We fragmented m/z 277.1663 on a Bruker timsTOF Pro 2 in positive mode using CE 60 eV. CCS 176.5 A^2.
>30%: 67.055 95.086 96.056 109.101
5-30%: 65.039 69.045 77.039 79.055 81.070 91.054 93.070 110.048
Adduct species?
[M+H]+
Elemental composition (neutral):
C14H20N4O2
Interpreted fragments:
109.101 C8H13+, 95.086 C7H11+, 67.055 C5H7+
Product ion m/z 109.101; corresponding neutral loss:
C6H8N4O2
Putative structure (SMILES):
NC(=O)Cn1cc(NC(=O)CC2CC3CCC2C3)cn1
